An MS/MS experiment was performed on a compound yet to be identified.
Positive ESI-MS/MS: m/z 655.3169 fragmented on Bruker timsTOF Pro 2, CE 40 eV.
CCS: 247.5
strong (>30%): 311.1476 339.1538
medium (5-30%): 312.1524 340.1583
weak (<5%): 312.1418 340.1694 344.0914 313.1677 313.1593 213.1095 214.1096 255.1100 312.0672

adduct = [2M+Na]+
neutral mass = 316.1648
formula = C15H20N6O2
rdbe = 9
smiles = C(C(=O)NCc1cccc(C(=O)NC(C)CC)c1)n1cnnn1
